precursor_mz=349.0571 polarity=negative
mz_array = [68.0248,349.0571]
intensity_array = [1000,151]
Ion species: [M-H]-
What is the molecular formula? C15H12F2N4O2S
Which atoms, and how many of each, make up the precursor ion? C15H11F2N4O2S-
Report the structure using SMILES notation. O=S(=O)(Nc1ccc(Cn2cncn2)cc1)c1cc(F)cc(F)c1
Structure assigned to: 3,5-DIFLUORO-N-{4-[(1H-1,2,4-TRIAZOL-1-YL)METHYL]PHENYL}BENZENE-1-SULFONAMIDE
Instrument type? Orbitrap ID-X
CE: 30% (normalized)
